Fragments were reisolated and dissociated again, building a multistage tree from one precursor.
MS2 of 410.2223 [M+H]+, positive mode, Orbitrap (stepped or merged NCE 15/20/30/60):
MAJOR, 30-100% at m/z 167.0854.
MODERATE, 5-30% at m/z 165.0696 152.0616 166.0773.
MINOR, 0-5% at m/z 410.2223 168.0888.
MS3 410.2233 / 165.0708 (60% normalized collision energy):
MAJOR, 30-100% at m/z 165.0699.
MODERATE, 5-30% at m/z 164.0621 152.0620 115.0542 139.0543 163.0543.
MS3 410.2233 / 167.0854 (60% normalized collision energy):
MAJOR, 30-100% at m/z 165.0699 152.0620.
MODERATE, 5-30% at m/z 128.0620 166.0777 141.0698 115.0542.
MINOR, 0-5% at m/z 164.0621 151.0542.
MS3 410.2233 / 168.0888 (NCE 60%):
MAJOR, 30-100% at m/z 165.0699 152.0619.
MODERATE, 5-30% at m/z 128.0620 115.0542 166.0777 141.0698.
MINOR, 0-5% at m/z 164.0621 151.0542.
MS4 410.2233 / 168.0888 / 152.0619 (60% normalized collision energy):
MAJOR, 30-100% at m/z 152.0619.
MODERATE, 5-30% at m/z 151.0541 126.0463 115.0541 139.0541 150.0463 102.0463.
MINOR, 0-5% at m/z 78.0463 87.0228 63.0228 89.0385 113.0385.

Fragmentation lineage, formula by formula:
C27H28N3O+, minus C14H19N3O gives C13H9+
C27H28N3O+, minus C14H17N3O gives C13H11+
Question: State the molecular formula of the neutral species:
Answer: C27H27N3O
Question: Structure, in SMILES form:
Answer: O=C(Cc1c[nH]c2ccccc12)N1CCN(C(c2ccccc2)c2ccccc2)CC1
